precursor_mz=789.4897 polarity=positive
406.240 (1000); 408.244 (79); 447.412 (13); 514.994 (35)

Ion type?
[2M+Na]+
What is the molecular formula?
C21H37NO3S
Degrees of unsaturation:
4
Instrument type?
Bruker timsTOF Pro 2
Energy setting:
60 eV
Collision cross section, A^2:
277.7
